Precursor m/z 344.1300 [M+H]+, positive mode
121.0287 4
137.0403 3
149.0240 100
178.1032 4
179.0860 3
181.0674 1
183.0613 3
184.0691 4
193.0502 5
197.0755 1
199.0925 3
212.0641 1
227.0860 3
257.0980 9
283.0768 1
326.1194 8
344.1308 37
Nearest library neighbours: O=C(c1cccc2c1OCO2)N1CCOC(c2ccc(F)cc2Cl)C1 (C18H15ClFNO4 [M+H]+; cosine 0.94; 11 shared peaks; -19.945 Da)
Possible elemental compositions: C19H18FNO4 (+2.1 ppm), C15H23ClN3O2P (+3.2 ppm), C17H26ClNS2 (+9.3 ppm); 67 CHNOPSFCl formulas within 10 ppm
Molecular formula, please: C19H18FNO4
Major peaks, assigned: 326.1194 C19H17FNO3+; 193.0502 C10H9O4+; 178.1032 C11H13FN+
Identify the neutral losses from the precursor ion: H2O (water) to 326.1194
Translate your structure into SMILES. c1(C(=O)N2CCOC(c3ccc(F)c(C)c3)C2)cccc2c1OCO2
Instrument: Bruker timsTOF Pro 2
Energy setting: 20/40/60 eV combined
Collision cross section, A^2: 181.2
